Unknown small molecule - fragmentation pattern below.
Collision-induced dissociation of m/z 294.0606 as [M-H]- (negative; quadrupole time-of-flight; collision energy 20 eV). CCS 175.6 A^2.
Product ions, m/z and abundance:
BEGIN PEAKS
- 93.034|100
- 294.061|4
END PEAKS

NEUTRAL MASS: 295.0678
FORMULA: C14H14FNO3S
GROUPS: sulfonamide, benzene ring, aryl fluoride
SMILES: c1ccc(F)cc1S(=O)(=O)NCCOc1ccccc1
